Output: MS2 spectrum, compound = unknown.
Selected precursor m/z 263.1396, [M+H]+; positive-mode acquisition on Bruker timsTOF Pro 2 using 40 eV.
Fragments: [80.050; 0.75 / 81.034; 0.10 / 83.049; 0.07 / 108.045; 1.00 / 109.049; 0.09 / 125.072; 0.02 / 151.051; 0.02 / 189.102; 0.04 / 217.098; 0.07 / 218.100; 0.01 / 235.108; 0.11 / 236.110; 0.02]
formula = C14H18N2O3
smiles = CCOc1cccc(CN2C(=O)C(C)C(C)C2=O)n1
